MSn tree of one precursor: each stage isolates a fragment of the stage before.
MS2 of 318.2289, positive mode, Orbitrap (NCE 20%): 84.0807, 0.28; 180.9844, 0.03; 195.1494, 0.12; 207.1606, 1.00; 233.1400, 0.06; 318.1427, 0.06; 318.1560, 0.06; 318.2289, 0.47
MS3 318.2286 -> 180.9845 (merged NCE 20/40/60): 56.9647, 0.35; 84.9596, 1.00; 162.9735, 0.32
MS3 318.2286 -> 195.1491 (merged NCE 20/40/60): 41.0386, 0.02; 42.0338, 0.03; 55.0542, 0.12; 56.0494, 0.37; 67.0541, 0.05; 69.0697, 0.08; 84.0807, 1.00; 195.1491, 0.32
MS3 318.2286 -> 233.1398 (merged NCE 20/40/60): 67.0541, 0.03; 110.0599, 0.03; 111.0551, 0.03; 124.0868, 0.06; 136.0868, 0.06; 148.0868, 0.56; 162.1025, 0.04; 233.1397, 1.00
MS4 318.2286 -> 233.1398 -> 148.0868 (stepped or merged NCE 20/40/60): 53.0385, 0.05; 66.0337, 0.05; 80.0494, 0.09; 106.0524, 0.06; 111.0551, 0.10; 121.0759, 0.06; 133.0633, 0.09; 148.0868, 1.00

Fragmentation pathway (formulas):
C17H28N5O+ -(C6H9N3)-> C11H19N2O+
C17H28N5O+ -(C5H11N)-> C12H17N4O+ -(C4H7NO)-> C8H10N3+
The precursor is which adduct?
[M+H]+
Which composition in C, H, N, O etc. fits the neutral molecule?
C17H27N5O
Enter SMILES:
Cc1cnc(N(C)C2CCCN(C(=O)NC3CCCC3)C2)nc1
